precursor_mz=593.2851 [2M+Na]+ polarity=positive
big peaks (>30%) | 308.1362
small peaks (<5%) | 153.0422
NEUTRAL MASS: 285.1477
FORMULA: C16H19N3O2
GROUPS: amide; pyridine; pyrrolidine
SMILES: CC(C)OC1CCN(C(=O)c2nccc3cccnc23)C1
INSTRUMENT: Bruker timsTOF Pro 2
COLLISION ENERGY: 60 eV
CCS: 244.7
